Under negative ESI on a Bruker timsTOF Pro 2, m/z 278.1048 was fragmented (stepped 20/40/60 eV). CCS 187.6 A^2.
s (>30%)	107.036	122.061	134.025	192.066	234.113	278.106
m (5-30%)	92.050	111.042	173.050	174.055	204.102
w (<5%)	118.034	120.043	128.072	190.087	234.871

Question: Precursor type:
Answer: [M-H]-
Question: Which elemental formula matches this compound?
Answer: C14H17NO5
Question: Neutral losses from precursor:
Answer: CO2 (carbon dioxide) to 234.113
Question: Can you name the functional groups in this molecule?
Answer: carboxylic acid, amide, methoxy, benzene ring
Question: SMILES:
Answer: c1(OC)cc(NC(=O)C2CCC(C)O2)ccc1C(=O)O
Question: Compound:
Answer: 2-methoxy-4-(5-methyloxolane-2-amido)benzoic acid
